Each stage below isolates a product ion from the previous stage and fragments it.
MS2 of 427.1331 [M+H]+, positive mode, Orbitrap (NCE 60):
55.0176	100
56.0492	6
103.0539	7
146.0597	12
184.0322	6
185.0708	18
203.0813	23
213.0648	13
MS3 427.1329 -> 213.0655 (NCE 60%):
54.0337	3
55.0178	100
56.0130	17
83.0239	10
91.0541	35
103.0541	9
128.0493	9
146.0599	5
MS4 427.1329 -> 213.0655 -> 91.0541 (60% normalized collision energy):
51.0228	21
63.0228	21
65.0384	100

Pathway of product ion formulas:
C22H21ClFN4O2+ -(C10H12ClFN2)-> C12H9N2O2+
Formula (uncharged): C22H20ClFN4O2
2D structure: c1(-c2cc(=O)n(CC(=O)N3CCN(c4ccc(F)c(Cl)c4)CC3)cn2)ccccc1
